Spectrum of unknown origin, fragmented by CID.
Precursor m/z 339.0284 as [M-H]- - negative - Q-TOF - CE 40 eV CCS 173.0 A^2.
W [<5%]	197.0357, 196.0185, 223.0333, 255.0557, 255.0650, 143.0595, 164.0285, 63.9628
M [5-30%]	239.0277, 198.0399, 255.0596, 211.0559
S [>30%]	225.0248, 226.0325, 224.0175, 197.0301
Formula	C14H13FN2O3S2
Smiles	c1(C(=O)N2CCc3ccc(S(=O)(=O)NC)cc32)sccc1F
